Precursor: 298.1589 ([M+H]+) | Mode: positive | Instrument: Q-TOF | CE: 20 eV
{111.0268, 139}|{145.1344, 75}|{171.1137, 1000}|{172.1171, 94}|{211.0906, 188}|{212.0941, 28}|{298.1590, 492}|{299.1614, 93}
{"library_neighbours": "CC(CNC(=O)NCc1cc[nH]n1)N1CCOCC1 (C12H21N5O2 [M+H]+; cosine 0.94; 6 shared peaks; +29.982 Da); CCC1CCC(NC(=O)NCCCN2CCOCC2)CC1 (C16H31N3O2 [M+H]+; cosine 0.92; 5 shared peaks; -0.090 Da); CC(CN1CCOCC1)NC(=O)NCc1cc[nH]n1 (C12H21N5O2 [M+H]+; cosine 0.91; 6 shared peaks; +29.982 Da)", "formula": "C14H23N3O2S", "neutral_losses": "C4H9NO (morpholine) to 211.0906", "smiles": "Cc1ccsc1CNC(=O)NCCCN1CCOCC1"}
